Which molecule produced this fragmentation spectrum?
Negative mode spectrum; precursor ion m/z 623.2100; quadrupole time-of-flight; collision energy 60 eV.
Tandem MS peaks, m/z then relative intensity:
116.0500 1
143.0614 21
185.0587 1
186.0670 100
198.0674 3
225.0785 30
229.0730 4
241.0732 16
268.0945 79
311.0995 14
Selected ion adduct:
[2M-H]-
Best-fit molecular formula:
C13H12N8O2
Best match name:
1-phenyl-N3-[(1H-1,2,3,4-tetrazol-5-yl)methyl]-1H-pyrazole-3,5-dicarboxamide
Proposed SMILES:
NC(=O)c1cc(C(=O)NCc2nnn[nH]2)nn1-c1ccccc1
